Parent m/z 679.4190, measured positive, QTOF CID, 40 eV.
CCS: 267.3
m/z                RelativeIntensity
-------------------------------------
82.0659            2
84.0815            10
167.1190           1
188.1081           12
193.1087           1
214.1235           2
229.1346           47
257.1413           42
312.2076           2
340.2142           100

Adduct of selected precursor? [2M+H]+
neutral_monoisotopic_mass: 339.2059
Elemental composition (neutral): C19H25N5O
Any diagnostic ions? 84.0815 = tetrahydropyridinium (piperidine type)
Chemical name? 6-methyl-1-[5-methyl-1-(piperidin-4-yl)-1H-1,2,3-triazole-4-carbonyl]-1,2,3,4-tetrahydroquinoline
Resolved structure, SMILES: Cc1ccc2c(c1)CCCN2C(=O)c1nnn(C2CCNCC2)c1C
